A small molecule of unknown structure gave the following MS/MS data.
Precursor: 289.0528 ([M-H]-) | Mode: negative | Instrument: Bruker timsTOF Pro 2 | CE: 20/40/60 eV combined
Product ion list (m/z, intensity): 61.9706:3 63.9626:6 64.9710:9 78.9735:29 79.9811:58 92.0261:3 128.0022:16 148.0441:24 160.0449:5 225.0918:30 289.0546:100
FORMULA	C10H15ClN4O2S
SMILES	N1(c2ncncc2Cl)CC(C)C(CS(N)(=O)=O)C1
NAME	rac-[(3R,4R)-1-(5-chloropyrimidin-4-yl)-4-methylpyrrolidin-3-yl]methanesulfonamide
